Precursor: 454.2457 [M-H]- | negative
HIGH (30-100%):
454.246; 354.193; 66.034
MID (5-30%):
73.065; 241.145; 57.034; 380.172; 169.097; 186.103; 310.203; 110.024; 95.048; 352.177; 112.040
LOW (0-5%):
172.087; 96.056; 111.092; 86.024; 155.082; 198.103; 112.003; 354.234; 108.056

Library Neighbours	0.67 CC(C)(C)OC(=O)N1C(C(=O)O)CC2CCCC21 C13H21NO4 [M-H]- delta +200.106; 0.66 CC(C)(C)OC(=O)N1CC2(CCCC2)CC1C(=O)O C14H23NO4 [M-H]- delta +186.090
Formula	C24H33N5O4
Fragments	354.193 C19H24N5O2-, 73.065 C4H9O-, 66.034 C4H4N-
Smiles	Cc1cc(N2CCN(C3CC(C(=O)O)N(C(=O)OC(C)(C)C)C3)CC2)n(-c2ccccc2)n1
Instrument	Orbitrap ID-X
Collision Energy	NCE 20/45/60 merged
